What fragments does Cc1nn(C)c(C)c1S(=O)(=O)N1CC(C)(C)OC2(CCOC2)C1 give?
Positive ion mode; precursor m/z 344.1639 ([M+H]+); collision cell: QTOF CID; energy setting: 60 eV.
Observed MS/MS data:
65.0403 50
82.0660 188 C5H8N+
84.0813 170 C5H10N+
94.0635 101
95.0600 127 C5H7N2+
100.0414 37
109.0769 544 C6H9N2+
110.0840 999 C6H10N2+
111.0922 91 C6H11N2+
123.0930 107
173.0366 160
Ion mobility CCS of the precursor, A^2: 177.9
